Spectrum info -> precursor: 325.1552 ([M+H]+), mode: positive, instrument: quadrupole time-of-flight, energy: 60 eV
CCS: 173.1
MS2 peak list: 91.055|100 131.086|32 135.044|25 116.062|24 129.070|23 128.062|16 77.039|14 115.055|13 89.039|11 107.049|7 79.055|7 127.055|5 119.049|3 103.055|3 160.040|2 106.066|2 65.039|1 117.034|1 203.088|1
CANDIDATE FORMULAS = C19H20N2O3 (+1.6 ppm), C16H21FN2O4 (-1.9 ppm), C19H20F4 (-6.8 ppm), C16H24N2O3S (-8.8 ppm); 42 CHNOPSFCl formulas within 10 ppm
FORMULA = C19H20N2O3
FRAGMENTS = 135.044 C8H7O2+, 131.086 C10H11+, 129.070 C10H9+, 116.062 C9H8+, 91.055 C7H7+
DIAGNOSTIC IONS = 91.055 = benzyl/tropylium; 77.039 = phenyl
GROUPS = carboxylic acid; urea; benzene ring
SMILES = O=C(NCc1cccc(C(=O)O)c1)NCC1CCc2ccccc21
